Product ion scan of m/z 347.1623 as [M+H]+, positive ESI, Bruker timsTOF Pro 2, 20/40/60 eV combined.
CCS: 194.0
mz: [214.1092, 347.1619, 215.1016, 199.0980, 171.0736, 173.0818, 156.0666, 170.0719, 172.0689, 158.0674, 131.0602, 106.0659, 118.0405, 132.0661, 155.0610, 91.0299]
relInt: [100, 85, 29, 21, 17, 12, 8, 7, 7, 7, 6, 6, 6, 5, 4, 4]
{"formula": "C19H18N6O", "smiles": "Cc1ccc(Cc2nc(-c3ccc(-n4nc(C)cc4C)nc3)no2)cn1"}
